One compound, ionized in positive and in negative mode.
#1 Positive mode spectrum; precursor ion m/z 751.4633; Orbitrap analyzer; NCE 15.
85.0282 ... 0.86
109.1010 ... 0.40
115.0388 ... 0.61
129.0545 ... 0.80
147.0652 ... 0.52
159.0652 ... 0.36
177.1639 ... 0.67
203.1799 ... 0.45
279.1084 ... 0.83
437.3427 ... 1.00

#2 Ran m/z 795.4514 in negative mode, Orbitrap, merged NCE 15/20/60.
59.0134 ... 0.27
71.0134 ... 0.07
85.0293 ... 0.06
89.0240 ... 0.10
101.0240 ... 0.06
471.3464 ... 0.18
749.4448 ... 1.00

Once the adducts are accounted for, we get 750.4560 from 751.4633 as [M+H]+, 750.4532 from 795.4514 as [M+HCOO]-.
Chemical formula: C41H66O12. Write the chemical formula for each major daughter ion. from the [M+H]+ precursor, 437.3427 C30H45O2+, 279.1084 C11H19O8+, 177.1639 C13H21+, 129.0545 C6H9O3+, 85.0282 C4H5O2+. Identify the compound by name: Pulchinenoside A. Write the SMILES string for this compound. C=C(C)C1CCC2(C(=O)O)CCC3(C)C(CCC4C5(C)CCC(OC6OCC(O)C(O)C6OC6OC(C)C(O)C(O)C6O)C(C)(CO)C5CCC43C)C12. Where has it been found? Pulsatilla cernua, Pulsatilla chinensis.
